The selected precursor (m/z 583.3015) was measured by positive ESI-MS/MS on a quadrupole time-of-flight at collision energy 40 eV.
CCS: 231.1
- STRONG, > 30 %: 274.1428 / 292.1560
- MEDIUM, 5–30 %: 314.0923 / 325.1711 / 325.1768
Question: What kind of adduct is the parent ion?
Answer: [2M+H]+
Question: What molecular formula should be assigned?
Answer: C16H21NO4
Question: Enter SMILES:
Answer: O=C(Cc1ccc(C(=O)O)cc1)NCCC1CCCOC1
